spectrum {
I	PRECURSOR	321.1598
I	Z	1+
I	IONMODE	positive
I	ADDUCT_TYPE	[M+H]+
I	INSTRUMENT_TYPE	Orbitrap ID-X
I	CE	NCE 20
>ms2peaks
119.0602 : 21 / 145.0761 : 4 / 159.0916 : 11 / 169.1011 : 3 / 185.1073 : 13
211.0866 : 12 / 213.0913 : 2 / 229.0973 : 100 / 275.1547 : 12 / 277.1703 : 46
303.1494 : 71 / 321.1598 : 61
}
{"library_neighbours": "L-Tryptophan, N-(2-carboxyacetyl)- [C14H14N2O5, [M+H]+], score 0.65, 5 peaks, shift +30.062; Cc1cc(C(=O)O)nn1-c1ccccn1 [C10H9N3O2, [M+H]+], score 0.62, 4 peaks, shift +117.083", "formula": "C20H20N2O2", "precursor_ion": "C20H21N2O2+", "fragments": "303.1494 C20H19N2O+; 277.1703 C19H21N2+; 275.1547 C19H19N2+; 229.0973 C13H13N2O2+; 211.0866 C13H11N2O+; 185.1073 C12H13N2+; 159.0916 C10H11N2+; 119.0602 C7H7N2+", "smiles": "Cc1ccc(C2Nc3ccccc3NC3=C2C(=O)OC(C)C3)cc1"}
